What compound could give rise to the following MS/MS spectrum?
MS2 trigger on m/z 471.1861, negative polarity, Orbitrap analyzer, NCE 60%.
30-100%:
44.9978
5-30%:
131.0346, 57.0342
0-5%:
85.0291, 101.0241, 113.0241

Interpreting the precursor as [M+HCOO]- gives M = 471.1861 - 44.9982, i.e. 426.1879 Da.
Within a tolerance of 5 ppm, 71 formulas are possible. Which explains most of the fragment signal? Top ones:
C20H25F3N4O3 +0.1 ppm, 100%
C18H22N10O3 +0.6 ppm, 100%
C21H30O9 -2.5 ppm, 100%
Parsimony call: C21H30O9 (-2.5 ppm, RDBE 7) beats C18H22N10O3, which covers the fragments equally but needs more heteroatom kinds.
Identify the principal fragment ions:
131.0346 C5H7O4-, loss of C17H24O7
85.0291 C4H5O2-, loss of C18H26O9
57.0342 C3H5O-, loss of C19H26O10
44.9978 CHO2-, loss of C21H30O9
Observed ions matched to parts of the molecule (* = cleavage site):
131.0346 *OC(=O)C(=C)C(O)CO
85.0291 *C(=C)C(=O)OC
State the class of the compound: Prenol lipids / Sesquiterpenoids
Our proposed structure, C=C(C(=O)OC1CC2(C)C(O)CCC(C=O)C2C(O)C1C(=C)C(=O)OC)C(O)CO, matches the formula C21H30O9.
